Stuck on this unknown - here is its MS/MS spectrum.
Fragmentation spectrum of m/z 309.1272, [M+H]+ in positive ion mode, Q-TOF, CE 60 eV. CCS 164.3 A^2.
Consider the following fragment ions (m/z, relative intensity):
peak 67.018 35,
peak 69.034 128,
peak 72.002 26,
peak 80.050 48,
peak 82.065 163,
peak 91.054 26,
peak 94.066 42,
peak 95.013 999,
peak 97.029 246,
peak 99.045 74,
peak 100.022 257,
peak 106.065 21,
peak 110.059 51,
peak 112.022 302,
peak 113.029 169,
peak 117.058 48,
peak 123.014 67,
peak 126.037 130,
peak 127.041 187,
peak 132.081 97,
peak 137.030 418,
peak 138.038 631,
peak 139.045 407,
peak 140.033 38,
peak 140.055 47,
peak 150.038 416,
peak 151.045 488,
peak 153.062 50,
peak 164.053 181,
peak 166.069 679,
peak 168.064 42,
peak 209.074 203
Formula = C15H20N2O3S
Smiles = COC(=O)C1(C(=O)N2CCC(c3nc(C)cs3)CC2)CC1
Name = methyl 1-[4-(4-methyl-1,3-thiazol-2-yl)piperidine-1-carbonyl]cyclopropane-1-carboxylate
